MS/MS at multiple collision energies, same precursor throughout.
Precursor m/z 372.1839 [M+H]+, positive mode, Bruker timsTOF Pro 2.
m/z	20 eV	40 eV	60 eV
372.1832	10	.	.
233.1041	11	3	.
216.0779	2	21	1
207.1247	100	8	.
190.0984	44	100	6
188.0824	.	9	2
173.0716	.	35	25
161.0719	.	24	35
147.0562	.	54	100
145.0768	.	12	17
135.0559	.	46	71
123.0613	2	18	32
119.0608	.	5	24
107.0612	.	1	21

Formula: C19H22FN5O2
Smiles: c1(CNC(=O)N2CCN(c3ncccc3C(N)=O)CC2)ccc(C)c(F)c1
